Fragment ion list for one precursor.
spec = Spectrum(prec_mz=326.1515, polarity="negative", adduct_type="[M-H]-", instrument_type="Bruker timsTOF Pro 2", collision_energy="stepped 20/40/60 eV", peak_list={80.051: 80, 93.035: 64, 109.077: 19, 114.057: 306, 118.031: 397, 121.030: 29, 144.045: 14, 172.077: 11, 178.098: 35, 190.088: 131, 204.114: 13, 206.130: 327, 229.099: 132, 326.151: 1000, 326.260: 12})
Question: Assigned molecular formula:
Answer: C18H21N3O3
Question: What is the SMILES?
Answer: c1ccn(C)c1CNC(=O)C1CCCN1C(=O)c1ccccc1O
Question: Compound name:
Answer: 1-(2-hydroxybenzoyl)-N-[(1-methyl-1H-pyrrol-2-yl)methyl]pyrrolidine-2-carboxamide
